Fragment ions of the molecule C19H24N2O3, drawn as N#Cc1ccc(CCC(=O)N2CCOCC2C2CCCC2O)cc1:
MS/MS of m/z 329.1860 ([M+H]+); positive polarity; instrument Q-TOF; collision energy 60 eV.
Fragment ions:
[{72.046, 4} [C3H6NO+] {77.040, 16} [C6H5+] {85.053, 4} [C4H7NO+] {86.061, 50} [C4H8NO+] {89.040, 6} [C7H5+] {91.054, 4} [C7H7+] {93.072, 3} [C7H9+] {103.055, 75} [C8H7+] {104.050, 7} [C7H6N+] {116.050, 40} [C8H6N+] {128.050, 5} [C9H6N+] {130.066, 100} [C9H8N+] {154.124, 10} [C9H16NO+]]
CCS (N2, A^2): 175.7
